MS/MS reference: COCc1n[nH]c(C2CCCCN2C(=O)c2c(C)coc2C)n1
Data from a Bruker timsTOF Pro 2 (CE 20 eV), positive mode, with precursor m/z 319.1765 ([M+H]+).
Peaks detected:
mass	rel. int. (%)	label
84.081	6	C5H10N+
123.044	100	C7H7O2+
191.093	4	C9H11N4O+
197.140	9	C9H17N4O+
206.118	3	C12H16NO2+
223.119	15	C10H15N4O2+
287.150	4	C15H19N4O2+
319.177	31	C16H23N4O3+
CCS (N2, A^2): 173.5
